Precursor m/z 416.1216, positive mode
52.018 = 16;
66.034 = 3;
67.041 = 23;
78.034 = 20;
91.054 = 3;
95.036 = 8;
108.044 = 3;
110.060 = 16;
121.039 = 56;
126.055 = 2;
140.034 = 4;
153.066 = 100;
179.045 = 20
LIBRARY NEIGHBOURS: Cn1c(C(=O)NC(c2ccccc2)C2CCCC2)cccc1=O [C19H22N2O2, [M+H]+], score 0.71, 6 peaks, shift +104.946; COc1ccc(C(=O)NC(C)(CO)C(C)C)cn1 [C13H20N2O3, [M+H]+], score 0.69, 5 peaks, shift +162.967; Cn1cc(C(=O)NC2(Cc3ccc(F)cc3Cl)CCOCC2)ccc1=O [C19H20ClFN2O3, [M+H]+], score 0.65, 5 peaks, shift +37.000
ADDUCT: [M+H]+
NEUTRAL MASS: 415.1144
CANDIDATE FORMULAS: C21H16F3N3O3 (-0.1 ppm), C16H17ClF3N7O (+1.9 ppm), C24H18FN3OS (-2.7 ppm), C12H25ClF3N3O5S (-3.0 ppm); 96 CHNOPSFCl formulas within 5 ppm
FORMULA: C21H16F3N3O3
FRAGMENTS: 179.045 C8H7N2O3+; 153.066 C7H9N2O2+; 121.039 C6H5N2O+; 78.034 C5H4N+; 67.041 C4H5N+
NAME: S1P1 Agonist III
SMILES: COc1ccncc1C(=O)NC(=O)Nc1ccc(-c2ccccc2)c(C(F)(F)F)c1
INSTRUMENT: Orbitrap ID-X, MSn scans merged into one pseudo-MS2
COLLISION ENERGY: merged NCE 20/30/40/60
